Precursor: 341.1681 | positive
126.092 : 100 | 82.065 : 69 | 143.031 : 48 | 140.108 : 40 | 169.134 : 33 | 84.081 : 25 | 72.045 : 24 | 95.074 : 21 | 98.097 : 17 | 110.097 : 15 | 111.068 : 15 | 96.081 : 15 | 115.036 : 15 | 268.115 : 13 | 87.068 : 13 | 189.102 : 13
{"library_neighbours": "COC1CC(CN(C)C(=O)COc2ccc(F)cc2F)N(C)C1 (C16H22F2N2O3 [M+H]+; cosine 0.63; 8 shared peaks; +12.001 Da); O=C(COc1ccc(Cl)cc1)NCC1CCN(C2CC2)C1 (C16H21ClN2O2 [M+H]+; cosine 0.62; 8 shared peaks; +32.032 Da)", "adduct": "[M+H]+", "formula": "C17H22F2N2O3", "precursor_ion": "C17H23F2N2O3+", "smiles": "CN(C)C(=O)CC1CCN(C(=O)COc2ccc(F)cc2F)CC1", "instrument": "Bruker timsTOF Pro 2", "collision_energy": "40 eV", "ccs": "178.6"}
